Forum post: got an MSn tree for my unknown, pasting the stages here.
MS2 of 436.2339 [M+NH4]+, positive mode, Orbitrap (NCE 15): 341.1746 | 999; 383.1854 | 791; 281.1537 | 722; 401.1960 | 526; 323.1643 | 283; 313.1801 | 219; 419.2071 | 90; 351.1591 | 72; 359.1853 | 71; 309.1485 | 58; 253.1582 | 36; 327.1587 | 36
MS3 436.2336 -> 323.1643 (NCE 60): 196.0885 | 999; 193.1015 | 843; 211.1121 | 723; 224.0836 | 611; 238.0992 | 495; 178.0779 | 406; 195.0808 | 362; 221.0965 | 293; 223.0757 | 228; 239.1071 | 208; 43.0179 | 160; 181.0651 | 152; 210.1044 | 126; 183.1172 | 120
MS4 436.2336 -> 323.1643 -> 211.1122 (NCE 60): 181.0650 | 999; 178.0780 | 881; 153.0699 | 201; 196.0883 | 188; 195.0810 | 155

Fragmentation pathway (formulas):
C23H34NO7+ -(C2H11NO4)-> C21H23O3+ -(C6H8O2)-> C15H15O+
Question: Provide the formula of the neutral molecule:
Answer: C23H30O7
Question: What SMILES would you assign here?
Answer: COC(=O)C1(C)CCC(=O)C2(C)c3c(O)cc(C(C)C)cc3C(O)C(OC(C)=O)C12
